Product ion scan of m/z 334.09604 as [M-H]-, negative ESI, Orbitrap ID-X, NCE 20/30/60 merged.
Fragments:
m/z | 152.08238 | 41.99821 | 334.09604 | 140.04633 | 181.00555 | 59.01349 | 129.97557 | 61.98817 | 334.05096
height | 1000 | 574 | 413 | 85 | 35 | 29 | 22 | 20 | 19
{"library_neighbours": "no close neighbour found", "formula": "C16H18ClN3O3", "groups": "carboxylic acid, amide, benzene ring, pyrazole, aryl chloride", "smiles": "n1(C)nc(C)c(C(=O)NC(CC(=O)O)c2cccc(Cl)c2)c1C", "name": "3-(3-chlorophenyl)-3-[(1,3,5-trimethyl-1H-pyrazol-4-yl)formamido]propanoic acid"}
